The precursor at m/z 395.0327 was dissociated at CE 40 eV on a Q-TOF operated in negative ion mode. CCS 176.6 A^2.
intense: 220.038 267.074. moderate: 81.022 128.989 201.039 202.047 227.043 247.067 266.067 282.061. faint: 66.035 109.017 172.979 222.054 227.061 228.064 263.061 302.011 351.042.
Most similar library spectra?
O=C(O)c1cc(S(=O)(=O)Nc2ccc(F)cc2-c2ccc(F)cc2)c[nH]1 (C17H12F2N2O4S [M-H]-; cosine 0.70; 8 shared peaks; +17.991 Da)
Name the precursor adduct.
[M-H]-
What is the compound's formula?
C17H11F3N2O4S
Count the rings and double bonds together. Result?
12
Detected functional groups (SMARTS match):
carboxylic acid, aniline nitrogen, sulfonamide, benzene ring, aryl fluoride
Candidate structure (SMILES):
O=C(O)c1cc(S(=O)(=O)Nc2ccccc2-c2cc(F)c(F)c(F)c2)c[nH]1
